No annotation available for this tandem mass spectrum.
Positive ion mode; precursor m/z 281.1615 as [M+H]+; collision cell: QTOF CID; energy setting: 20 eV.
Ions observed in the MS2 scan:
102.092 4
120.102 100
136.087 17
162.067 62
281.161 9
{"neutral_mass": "280.1535", "precursor_ion": "C13H21N4O3+", "fragments": "162.067 C8H8N3O+; 136.087 C7H10N3+; 120.102 C5H14NO2+; 102.092 C5H12NO+", "formula": "C13H20N4O3", "smiles": "CC(CO)(CO)CNC(=O)Nc1ccc(C2CC2)nn1"}
